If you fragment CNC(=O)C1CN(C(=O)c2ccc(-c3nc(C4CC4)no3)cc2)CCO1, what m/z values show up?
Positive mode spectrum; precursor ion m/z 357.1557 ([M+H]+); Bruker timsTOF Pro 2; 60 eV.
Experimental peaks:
> 104.026 1000
> 103.019 106 "C7H3O+"
> 76.031 92 "C6H4+"
> 132.021 87
> 140.050 62 "C10H6N+"
> 75.023 53 "C6H3+"
> 213.066 33 "C12H9N2O2+"
> 115.055 30
CCS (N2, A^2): 191.3
